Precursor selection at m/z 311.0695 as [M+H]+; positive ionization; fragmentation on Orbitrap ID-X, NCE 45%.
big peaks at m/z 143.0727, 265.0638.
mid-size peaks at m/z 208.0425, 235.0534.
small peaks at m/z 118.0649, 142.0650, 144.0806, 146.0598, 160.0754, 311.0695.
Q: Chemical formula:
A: C13H14N2O5S
Q: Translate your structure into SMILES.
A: Cc1ccc(S(=O)(=O)NCC(O)C(=O)O)c2cccnc12
